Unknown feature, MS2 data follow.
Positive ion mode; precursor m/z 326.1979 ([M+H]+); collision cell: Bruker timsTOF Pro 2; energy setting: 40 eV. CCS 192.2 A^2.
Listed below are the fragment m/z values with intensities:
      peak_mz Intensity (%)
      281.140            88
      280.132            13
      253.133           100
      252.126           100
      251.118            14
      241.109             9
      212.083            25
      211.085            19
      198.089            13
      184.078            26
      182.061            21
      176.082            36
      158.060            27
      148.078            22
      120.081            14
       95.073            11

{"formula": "C18H23N5O", "smiles": "c1ccc(CN(C)C)cc1NC(=O)c1ccc(N2CCCC2)nn1", "name": "N-{3-[(dimethylamino)methyl]phenyl}-6-(pyrrolidin-1-yl)pyridazine-3-carboxamide"}
